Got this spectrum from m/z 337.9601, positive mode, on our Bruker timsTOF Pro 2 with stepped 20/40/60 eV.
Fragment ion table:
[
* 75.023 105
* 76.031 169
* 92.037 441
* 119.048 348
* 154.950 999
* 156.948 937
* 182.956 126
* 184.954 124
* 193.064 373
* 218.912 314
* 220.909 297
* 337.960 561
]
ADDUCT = [M+H]+
FORMULA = C12H8BrN3O2S
SMILES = N#Cc1ccnc(NS(=O)(=O)c2ccccc2Br)c1
